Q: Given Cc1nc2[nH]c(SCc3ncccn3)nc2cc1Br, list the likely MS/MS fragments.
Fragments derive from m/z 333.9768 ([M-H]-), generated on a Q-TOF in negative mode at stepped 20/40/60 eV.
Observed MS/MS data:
mass_to_charge <- c(78.919, 161.005, 240.932, 300.997, 333.977)
int <- c(17, 3, 100, 14, 68)
ion <- c("Br-", "C7H3N3S-", "C7H4BrN3S-", NA, "C12H9BrN5S-")
CCS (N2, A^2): 170.0
